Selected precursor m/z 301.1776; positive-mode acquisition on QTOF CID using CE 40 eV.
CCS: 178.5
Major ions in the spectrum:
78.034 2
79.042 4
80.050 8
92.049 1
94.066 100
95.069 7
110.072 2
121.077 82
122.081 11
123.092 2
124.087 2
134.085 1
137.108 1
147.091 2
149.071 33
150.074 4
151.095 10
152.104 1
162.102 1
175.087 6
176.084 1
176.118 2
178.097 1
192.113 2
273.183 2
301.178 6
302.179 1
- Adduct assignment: [M+H]+
- State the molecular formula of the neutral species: C15H20N6O
- Report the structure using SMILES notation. CCc1nnc2n1CCN(C(=O)c1ccnc(N(C)C)c1)C2
